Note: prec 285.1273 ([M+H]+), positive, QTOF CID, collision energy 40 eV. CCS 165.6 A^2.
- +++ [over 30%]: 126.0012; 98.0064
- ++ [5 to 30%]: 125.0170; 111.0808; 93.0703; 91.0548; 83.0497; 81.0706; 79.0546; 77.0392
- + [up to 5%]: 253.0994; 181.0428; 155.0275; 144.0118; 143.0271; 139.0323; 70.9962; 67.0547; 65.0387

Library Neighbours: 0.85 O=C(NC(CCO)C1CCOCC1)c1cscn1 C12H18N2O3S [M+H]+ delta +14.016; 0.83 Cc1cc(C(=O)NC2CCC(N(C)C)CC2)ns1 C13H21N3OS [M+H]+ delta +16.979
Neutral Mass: 284.1195
Candidate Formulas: C11H14F2N6O (+1.1 ppm), C13H20N2O3S (+2.0 ppm), C8H15F3N6O2 (-2.9 ppm), C9H20N2O8 (-6.8 ppm); 30 CHNOPSFCl formulas within 10 ppm
Formula: C13H20N2O3S
Fragments: 126.0012 C5H4NOS+, 125.0170 C5H5N2S+, 98.0064 C4H4NS+
Smiles: COCC(NC(=O)c1cc(C)sn1)C1CCOCC1
